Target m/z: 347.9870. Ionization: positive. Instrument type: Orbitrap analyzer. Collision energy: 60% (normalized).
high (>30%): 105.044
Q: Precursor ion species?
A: [M+H]+
Q: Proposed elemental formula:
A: C14H7Cl2N5S
Q: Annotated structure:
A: Clc1ccc(-c2nn3c(-c4ccncc4)nnc3s2)c(Cl)c1
